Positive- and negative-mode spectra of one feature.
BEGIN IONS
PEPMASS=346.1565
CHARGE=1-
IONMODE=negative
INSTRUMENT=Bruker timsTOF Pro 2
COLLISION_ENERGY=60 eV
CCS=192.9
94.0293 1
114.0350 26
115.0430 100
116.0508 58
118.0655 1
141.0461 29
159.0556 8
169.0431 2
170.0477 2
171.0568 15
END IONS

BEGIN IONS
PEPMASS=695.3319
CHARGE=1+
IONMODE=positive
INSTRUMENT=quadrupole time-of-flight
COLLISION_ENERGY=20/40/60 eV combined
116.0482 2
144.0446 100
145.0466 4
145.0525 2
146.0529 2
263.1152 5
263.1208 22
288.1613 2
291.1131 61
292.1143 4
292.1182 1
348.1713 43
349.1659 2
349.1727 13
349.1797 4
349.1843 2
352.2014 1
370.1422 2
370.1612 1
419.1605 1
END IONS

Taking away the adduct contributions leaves 347.1638 from 346.1565 as [M-H]-; 347.1623 from 695.3319 as [2M+H]+.
What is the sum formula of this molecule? C21H21N3O2. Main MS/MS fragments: from the [M-H]- precursor, 171.0568 C10H7N2O-, 141.0461 C9H5N2-, 116.0508 C8H6N-, 115.0430 C8H5N-, 114.0350 C8H4N-. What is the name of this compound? N-cyclopropyl-2-[(1H-indol-6-yl)formamido]-3-phenylpropanamide. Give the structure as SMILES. C(Cc1ccccc1)(NC(=O)c1ccc2cc[nH]c2c1)C(=O)NC1CC1.
